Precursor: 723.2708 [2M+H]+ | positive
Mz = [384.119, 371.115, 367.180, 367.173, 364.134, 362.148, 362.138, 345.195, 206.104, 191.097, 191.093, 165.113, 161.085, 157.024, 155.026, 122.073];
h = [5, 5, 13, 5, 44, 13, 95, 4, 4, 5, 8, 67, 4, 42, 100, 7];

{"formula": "C17H20ClN5O2", "groups": "methoxy; urea; benzene ring; piperazine; pyrimidine; aryl chloride", "smiles": "COc1cc(Cl)ccc1CNC(=O)N1CCN(c2ncccn2)CC1", "name": "N-[(4-chloro-2-methoxyphenyl)methyl]-4-(pyrimidin-2-yl)piperazine-1-carboxamide", "instrument": "Bruker timsTOF Pro 2", "collision_energy": "20/40/60 eV combined", "ccs": "255.7"}
